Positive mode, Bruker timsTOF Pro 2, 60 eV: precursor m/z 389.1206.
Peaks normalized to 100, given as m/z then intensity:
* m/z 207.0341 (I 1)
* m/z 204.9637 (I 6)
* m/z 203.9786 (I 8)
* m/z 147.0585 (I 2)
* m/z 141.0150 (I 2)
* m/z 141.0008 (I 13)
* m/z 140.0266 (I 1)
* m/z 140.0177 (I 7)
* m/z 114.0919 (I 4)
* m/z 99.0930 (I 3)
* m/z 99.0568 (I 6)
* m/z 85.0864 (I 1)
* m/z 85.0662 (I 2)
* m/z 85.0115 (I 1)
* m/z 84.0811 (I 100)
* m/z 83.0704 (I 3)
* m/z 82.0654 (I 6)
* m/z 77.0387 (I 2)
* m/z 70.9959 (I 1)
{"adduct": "[M+H]+", "formula": "C16H24N2O5S2", "smiles": "Cc1csc(C(=O)O)c1S(=O)(=O)NC1CCN(C(=O)C(C)(C)C)CC1", "name": "3-{[1-(2,2-dimethylpropanoyl)piperidin-4-yl]sulfamoyl}-4-methylthiophene-2-carboxylic acid"}
